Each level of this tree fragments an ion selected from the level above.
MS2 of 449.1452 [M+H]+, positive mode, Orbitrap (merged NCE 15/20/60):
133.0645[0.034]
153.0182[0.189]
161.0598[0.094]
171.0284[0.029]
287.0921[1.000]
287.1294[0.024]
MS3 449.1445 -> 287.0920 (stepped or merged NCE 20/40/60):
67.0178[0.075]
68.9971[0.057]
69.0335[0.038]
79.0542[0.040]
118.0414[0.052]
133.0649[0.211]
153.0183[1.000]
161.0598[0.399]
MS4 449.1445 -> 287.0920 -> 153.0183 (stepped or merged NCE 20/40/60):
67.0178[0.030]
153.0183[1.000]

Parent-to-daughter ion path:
C22H25O10+ -(C6H10O5)-> C16H15O5+ -(C9H10O)-> C7H5O4+
{"formula": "C22H24O10", "smiles": "COc1ccc(C2CC(=O)c3c(O)cc(OC4OC(CO)C(O)C(O)C4O)cc3O2)cc1", "name": "Isosakuranin"}
